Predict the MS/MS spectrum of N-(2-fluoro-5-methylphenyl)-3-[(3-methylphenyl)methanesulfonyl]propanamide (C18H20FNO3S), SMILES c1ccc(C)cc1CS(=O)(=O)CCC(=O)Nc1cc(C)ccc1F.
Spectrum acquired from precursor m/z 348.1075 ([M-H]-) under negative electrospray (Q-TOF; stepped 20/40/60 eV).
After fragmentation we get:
63.963(54) [O2S-],131.051(13) [C9H7O-],159.082(14),
169.033(100) [C8H9O2S-],223.044(35) [C11H11O3S-],348.108(15) [C18H19FNO3S-]
